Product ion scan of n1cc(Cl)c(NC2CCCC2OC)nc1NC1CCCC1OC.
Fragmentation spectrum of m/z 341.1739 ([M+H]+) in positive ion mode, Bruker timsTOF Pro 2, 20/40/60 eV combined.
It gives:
67.055:36 103.006:24 128.001:39 145.028:282 157.028:32 194.048:22 208.052:21 211.075:367 243.101:48 277.122:349 309.149:265 341.175:999
CCS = 185.8
